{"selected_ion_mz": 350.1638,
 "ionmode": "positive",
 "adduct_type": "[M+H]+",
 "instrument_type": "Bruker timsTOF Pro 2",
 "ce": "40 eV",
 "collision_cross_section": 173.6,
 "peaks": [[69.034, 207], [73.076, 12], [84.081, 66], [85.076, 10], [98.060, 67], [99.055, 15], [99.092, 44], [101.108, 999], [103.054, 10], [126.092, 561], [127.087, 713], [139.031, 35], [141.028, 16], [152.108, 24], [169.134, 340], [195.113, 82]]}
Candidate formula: C18H24ClN3O2
Give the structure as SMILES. O=C(NCCc1ccccc1Cl)N1CCCN(C(=O)C2CC2)CC1
